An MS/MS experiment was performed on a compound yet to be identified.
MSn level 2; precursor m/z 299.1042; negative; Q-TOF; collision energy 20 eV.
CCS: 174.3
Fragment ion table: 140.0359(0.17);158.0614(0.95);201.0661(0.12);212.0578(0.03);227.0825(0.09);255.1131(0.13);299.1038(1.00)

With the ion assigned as [M-H]-, the free molecule has mass 299.1042 + 1.0073 = 300.1115.
For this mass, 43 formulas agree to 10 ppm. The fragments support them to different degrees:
C9H16N8O2S -0.7 ppm, 100%
C16H16N2O4 +1.6 ppm, 100%
C10H17N6O3P +5.0 ppm, 98%
C9H13FN8O3 +6.7 ppm, 100%
C9H21FN4O2S2 +8.3 ppm, 100%
Candidate C16H16N2O4 preferred (+1.6 ppm, RDBE 10); candidates such as C9H16N8O2S achieve the same coverage only with more heteroatom kinds.
Interpretation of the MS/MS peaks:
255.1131 C15H15N2O2-, loss of carbon dioxide (CO2)
227.0825 C13H11N2O2-, loss of C3H4O2
201.0661 C11H9N2O2-, loss of C5H6O2
158.0614 C10H8NO-, loss of C6H7NO3
140.0359 C6H6NO3-, loss of C10H9NO
Record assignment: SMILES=N(C(=O)c1[nH]c(=O)c2ccccc2c1C)C1CC(C(=O)O)C1; formula=C16H16N2O4
